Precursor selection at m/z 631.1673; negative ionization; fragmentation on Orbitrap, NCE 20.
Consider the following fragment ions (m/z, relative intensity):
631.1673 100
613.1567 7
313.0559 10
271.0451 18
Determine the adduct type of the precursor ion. [M-H]-
Write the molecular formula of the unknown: C30H32O15
Ion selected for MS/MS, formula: C30H31O15-
Peak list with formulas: 613.1567 C30H29O14-; 313.0559 C13H13O9-; 271.0451 C11H11O8-
Which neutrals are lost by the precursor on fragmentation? H2O (water) to 613.1567
Q: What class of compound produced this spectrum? Lipids and lipid-like molecules > Prenol lipids
Classification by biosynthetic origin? Terpenoids; Monoterpenoids; Pinane monoterpenoids
In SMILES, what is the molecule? CC12CC3(O)OC(O1)C1(COC(=O)c4ccccc4)C3CC21OC1OC(COC(=O)c2cc(O)c(O)c(O)c2)C(O)C(O)C1O
Q: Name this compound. galloylpaeoniflorin
Family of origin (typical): Paeoniaceae
